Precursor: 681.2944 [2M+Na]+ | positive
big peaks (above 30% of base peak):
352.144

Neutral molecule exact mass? 329.1540. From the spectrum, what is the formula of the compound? C18H20FN3O2. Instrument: Bruker timsTOF Pro 2. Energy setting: 40 eV. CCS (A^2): 248.8.
